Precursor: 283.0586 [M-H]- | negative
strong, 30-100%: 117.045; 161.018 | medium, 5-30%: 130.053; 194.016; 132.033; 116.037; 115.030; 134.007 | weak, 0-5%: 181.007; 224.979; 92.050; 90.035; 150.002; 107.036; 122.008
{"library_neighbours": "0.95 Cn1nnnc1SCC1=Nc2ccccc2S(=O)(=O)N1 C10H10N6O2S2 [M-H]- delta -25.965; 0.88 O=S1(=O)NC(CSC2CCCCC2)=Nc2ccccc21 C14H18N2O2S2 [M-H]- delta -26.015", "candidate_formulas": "C12H16N2O2S2 (+2.0 ppm), C12H10F6O (+8.1 ppm), C16H12O5 (-9.1 ppm); 47 CHNOPSFCl formulas within 10 ppm", "formula": "C12H16N2O2S2", "fragments": "194.016 C8H6N2O2S-; 181.007 C7H5N2O2S-; 161.018 C8H5N2S-; 134.007 C7H4NS-; 130.053 C8H6N2-; 117.045 C7H5N2-; 116.037 C7H4N2-; 115.030 C7H3N2-", "smiles": "CC(C)(C)SCC1=Nc2ccccc2S(=O)(=O)N1", "name": "3-[(tert-butylsulfanyl)methyl]-2H-1lambda6,2,4-benzothiadiazine-1,1-dione", "instrument": "Bruker timsTOF Pro 2", "collision_energy": "60 eV", "ccs": "162.5"}
